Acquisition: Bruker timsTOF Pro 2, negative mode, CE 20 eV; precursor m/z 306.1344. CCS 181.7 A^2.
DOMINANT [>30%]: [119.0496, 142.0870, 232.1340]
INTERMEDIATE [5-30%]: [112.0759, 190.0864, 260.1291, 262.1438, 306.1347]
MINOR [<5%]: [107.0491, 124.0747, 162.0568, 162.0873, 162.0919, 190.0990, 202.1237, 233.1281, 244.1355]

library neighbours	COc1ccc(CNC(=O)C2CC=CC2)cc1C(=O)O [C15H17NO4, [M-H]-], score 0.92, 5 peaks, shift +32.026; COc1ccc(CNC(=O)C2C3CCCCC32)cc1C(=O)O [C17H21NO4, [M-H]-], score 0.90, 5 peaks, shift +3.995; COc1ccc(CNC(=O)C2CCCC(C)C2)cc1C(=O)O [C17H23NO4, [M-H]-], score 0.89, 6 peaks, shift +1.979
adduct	[M-H]-
neutral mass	307.1420
candidate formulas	C16H21NO5 (-1.0 ppm), C14H20F3NO3 (+7.0 ppm), C20H21NS (+7.2 ppm), C14H26FNOS2 (-7.5 ppm); 25 CHNOPSFCl formulas within 10 ppm
formula	C16H21NO5
smiles	COc1ccc(CNC(=O)CCC2CCCO2)cc1C(=O)O
name	2-methoxy-5-{[3-(oxolan-2-yl)propanamido]methyl}benzoic acid
